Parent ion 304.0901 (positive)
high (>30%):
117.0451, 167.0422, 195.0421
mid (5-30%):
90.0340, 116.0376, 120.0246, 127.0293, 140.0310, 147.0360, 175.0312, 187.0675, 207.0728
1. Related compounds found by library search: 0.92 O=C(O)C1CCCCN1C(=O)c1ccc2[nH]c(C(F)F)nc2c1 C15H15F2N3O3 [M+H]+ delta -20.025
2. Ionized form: [M+H-NH3]+
3. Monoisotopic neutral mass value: 320.1085
4. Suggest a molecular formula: C15H14F2N4O2
5. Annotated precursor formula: C15H12F2N3O2+
6. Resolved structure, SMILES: NC(=O)C12CC(CN1C(=O)c1ccc3[nH]c(C(F)F)nc3c1)C2
7. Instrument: Bruker timsTOF Pro 2
8. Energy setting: 60 eV
9. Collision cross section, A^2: 167.3
